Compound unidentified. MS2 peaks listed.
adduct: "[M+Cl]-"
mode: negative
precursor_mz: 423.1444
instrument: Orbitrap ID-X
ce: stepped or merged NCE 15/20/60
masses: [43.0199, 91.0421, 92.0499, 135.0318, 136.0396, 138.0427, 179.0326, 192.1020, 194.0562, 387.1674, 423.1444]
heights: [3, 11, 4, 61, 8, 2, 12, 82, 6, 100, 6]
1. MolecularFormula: C19H24N4O5
2. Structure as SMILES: CCCCOC(=O)c1ccc(NC(=O)CNC(=O)c2cn(C)nc2OC)cc1
